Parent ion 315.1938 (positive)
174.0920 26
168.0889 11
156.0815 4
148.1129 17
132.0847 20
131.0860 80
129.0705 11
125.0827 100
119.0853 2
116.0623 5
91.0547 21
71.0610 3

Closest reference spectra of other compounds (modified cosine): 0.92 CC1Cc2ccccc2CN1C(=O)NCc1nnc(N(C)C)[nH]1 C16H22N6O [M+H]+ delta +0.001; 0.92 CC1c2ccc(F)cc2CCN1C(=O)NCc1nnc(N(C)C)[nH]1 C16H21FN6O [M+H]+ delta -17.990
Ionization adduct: [M+H]+
Based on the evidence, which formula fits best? C16H22N6O
Major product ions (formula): 174.0920 C11H12NO+; 131.0860 C10H11+; 125.0827 C5H9N4+
Indicative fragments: 91.0547 = benzyl/tropylium
Annotation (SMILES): CC1c2ccccc2CCN1C(=O)NCc1nnc(N(C)C)[nH]1
Which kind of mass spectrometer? Bruker timsTOF Pro 2
Which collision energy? 40 eV
Collision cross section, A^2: 179.7
